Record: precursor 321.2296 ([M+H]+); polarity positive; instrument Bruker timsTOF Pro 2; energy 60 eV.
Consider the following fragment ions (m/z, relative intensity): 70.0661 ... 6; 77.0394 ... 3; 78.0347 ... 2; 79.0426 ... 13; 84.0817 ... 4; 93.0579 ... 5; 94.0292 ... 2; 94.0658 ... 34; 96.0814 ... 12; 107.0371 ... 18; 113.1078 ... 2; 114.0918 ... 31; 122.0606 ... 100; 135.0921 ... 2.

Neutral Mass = 320.2212
Precursor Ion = C17H29N4O2+
Diagnostic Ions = 70.0661 = pyrrolinium (proline/pyrrolidine immonium)
Formula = C17H28N4O2
Rdbe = 6
Smiles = CCc1[nH]ccc1C(=O)NC1CCN(CCN2CCOCC2)C1
